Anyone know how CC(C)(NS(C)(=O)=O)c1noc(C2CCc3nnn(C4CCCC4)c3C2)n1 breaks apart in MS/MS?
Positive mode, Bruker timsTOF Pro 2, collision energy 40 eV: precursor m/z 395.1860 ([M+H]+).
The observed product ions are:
122.0718 999 C6H8N3+
232.1199 822 C11H14N5O+
136.0431 322 C4H10NO2S+
94.0656 228
150.0668 206 C7H8N3O+
122.0605 170 C7H8NO+
192.0889 113 C8H10N5O+
260.1512 77 C13H18N5O+
327.1242 68 C12H19N6O3S+
204.1140 60
67.0555 37 C5H7+
83.0610 34 C4H7N2+
395.1864 32 C17H27N6O3S+
77.0395 31
164.0822 30 C8H10N3O+
